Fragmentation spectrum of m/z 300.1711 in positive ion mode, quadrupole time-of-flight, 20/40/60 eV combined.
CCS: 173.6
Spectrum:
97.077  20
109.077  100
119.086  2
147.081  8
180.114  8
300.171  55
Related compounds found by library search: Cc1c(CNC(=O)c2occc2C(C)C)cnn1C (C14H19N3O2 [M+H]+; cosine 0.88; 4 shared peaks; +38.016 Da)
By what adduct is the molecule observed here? [M+H]+
Calculate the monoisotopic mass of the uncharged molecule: 299.1634
Which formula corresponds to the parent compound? C17H21N3O2
Annotate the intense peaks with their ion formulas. 180.114 C9H14N3O+, 109.077 C6H9N2+, 97.077 C5H9N2+
Canonical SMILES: Cc1ccc2c(c1)CCC(C(=O)NCc1cc(C)nn1C)O2
Substance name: N-[(1,3-dimethyl-1H-pyrazol-5-yl)methyl]-6-methyl-3,4-dihydro-2H-1-benzopyran-2-carboxamide
